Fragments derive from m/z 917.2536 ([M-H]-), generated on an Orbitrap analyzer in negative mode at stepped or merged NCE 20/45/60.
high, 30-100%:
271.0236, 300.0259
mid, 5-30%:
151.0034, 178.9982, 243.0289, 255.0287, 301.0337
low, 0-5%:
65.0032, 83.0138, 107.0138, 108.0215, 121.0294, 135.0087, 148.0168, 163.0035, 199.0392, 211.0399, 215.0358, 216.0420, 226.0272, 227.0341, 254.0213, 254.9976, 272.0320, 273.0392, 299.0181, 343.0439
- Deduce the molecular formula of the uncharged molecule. C39H50O25
- Assign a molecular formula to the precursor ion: C39H49O25-
- What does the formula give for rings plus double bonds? 15
- Based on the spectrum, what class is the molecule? Phenylpropanoids and polyketides > Flavonoids > Flavonoid glycosides
- Biosynthetic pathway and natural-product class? Shikimates and Phenylpropanoids; Flavonoids; Flavonols
- Give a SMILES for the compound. CC1OC(OCC2OC(Oc3c(-c4ccc(O)c(O)c4)oc4cc(O)cc(O)c4c3=O)C(OC3OC(C)C(O)C(OC4OC(CO)C(O)C(O)C4O)C3O)C(O)C2O)C(O)C(O)C1O
- Natural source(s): Monteverdia aquifolia
